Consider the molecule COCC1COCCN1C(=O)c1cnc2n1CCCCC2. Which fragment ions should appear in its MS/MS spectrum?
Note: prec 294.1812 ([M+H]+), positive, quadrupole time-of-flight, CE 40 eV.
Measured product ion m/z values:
(294.181,54) "C15H24N3O3+" / (163.087,100) "C9H11N2O+" / (136.100,14) "C8H12N2+" / (132.102,7) "C6H14NO2+" / (130.087,7) "C6H12NO2+" / (128.071,7) "C6H10NO2+" / (121.076,29) "C7H9N2+" / (121.040,11) "C6H5N2O+" / (100.076,8) "C5H10NO+" / (98.060,11) "C5H8NO+"
CCS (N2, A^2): 169.1
